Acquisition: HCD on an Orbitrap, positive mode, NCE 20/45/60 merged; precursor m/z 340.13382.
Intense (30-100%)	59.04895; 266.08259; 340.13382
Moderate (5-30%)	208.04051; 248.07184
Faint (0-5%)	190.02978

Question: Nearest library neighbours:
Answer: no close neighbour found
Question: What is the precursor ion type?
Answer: [M+H]+
Question: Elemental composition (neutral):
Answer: C20H18FNO3
Question: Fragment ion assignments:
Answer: 248.07184 C13H11FNO3+, 59.04895 C3H7O+
Question: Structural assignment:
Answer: COCCn1cc(C(=O)c2ccc(C)cc2)c(=O)c2cc(F)ccc21
Question: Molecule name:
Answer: 6-fluoro-1-(2-methoxyethyl)-3-(4-methylbenzoyl)-1,4-dihydroquinolin-4-one
